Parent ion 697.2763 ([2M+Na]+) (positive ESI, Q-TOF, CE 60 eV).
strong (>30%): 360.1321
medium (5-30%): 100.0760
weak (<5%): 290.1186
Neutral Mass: 337.1426
Formula: C19H19N3O3
Fragments: 360.1321 C19H19N3NaO3+; 100.0760 C5H10NO+
Rdbe: 12
Smiles: O=C(Cc1ccc2ccccc2c1)NC1(c2ncon2)CCOCC1
